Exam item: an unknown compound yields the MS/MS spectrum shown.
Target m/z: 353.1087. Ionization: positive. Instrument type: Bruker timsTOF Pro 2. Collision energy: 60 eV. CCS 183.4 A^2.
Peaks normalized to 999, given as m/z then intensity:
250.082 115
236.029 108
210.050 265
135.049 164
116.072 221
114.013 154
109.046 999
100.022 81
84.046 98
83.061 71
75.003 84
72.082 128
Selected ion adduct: [M+H]+. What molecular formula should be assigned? C15H17FN4O3S. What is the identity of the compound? methyl N-[1-({5-[(3-fluorophenyl)methyl]-1,3,4-thiadiazol-2-yl}carbamoyl)-1-methylethyl]carbamate. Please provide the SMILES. COC(=O)NC(C)(C)C(=O)Nc1nnc(Cc2cccc(F)c2)s1.
